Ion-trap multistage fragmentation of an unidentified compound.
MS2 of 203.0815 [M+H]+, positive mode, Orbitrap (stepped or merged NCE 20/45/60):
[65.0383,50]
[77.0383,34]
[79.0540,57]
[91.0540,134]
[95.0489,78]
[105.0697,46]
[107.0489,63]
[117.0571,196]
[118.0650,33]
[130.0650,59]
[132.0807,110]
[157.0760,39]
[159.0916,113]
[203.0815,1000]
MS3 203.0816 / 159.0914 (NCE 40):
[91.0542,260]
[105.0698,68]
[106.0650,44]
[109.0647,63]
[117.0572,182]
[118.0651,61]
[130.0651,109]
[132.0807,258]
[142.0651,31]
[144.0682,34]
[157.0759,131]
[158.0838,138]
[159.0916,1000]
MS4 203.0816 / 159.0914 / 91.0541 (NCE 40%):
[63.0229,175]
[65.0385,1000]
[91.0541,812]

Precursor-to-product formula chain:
C11H11N2O2+, minus CO2 gives C10H11N2+, minus C3H4N2 gives C7H7+
{"formula": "C11H10N2O2", "smiles": "Cc1cc(C(=O)O)ccc1-n1cccn1", "name": "3-methyl-4-(1H-pyrazol-1-yl)benzoic acid"}
